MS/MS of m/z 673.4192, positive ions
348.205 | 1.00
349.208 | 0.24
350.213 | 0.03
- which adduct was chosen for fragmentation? [2M+Na]+
- Suggest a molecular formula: C20H27N3O
- Sum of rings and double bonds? 9
- Instrument: Bruker timsTOF Pro 2
- Which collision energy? 40 eV
- CCS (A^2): 261.9
